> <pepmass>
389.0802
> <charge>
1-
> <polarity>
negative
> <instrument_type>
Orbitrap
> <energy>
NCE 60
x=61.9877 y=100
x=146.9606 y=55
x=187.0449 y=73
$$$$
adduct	[M-H]-
formula	C19H19FN2O2S2
smiles	Cc1cccc(-c2nc(C)c(CCNS(=O)(=O)c3ccccc3F)s2)c1
